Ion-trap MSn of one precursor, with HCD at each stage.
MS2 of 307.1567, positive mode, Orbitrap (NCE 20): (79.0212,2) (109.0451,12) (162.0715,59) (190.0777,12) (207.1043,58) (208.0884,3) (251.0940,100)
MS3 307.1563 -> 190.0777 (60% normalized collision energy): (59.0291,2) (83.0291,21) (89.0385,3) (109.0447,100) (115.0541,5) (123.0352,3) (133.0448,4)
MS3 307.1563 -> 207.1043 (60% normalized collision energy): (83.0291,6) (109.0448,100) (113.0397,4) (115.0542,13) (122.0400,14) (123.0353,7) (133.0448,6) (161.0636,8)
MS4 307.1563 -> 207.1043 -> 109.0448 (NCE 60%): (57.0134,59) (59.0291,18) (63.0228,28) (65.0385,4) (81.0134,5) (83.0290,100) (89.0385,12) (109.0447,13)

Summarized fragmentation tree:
C15H20FN4O2+ -(C5H11NO2)-> C10H9FN3+
C15H20FN4O2+ -(C5H8O2)-> C10H12FN4+ -(C3H6N4)-> C7H6F+
- Precursor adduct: [M+H]+
- What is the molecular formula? C15H19FN4O2
- What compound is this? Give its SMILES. CC(C)(C)OC(=O)NCc1cn(Cc2ccccc2F)nn1
